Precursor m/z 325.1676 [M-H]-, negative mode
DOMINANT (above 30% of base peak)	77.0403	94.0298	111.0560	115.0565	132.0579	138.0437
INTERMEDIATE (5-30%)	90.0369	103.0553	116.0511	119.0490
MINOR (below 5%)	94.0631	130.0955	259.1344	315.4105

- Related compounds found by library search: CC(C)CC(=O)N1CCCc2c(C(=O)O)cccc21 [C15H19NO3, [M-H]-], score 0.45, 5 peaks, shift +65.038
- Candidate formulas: C13H25F3N4S (-1.0 ppm), C18H22N4O2 (+1.8 ppm), C14H27FO7 (+2.4 ppm), C11H27FN6S2 (+8.0 ppm), C11H27N4O5P (+9.1 ppm); 32 CHNOPSFCl formulas within 10 ppm
- Formula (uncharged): C18H22N4O2
- Identify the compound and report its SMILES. c1(C)cc(C(=O)NC(Cc2ccccc2)C(=O)NC2CC2)n(C)n1
- What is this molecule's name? N-cyclopropyl-2-[(1,3-dimethyl-1H-pyrazol-5-yl)formamido]-3-phenylpropanamide
- MS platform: Bruker timsTOF Pro 2
- Which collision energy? 60 eV
- CCS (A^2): 183.4
